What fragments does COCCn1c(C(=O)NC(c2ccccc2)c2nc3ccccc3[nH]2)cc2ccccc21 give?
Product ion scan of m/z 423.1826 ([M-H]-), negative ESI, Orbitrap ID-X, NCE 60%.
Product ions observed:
41.998 84
116.050 98
117.045 18
158.060 2
159.056 5
185.071 100
206.084 4
220.087 2
